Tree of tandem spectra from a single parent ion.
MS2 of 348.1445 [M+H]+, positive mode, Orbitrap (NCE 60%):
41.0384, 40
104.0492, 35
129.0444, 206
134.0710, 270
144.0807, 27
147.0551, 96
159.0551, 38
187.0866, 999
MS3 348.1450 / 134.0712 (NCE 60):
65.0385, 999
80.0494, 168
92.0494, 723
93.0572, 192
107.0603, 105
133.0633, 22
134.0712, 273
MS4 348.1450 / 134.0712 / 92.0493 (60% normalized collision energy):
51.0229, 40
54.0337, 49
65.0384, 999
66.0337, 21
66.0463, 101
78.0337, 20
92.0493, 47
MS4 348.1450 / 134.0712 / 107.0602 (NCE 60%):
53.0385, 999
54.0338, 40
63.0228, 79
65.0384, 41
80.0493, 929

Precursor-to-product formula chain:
C19H18N5O2+, minus C12H10N2O2 gives C7H8N3+, minus CH2N2 gives C6H6N+
C19H18N5O2+, minus C12H10N2O2 gives C7H8N3+, minus CHN gives C6H7N2+
Write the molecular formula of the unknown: C19H17N5O2
Deduced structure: CCC(C(=O)Nc1nc2ccccc2[nH]1)n1cnc2ccccc2c1=O
